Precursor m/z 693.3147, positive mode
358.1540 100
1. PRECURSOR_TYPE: [2M+Na]+
2. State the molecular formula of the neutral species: C20H21N3O2
3. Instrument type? Bruker timsTOF Pro 2
4. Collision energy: 40 eV
5. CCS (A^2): 277.0
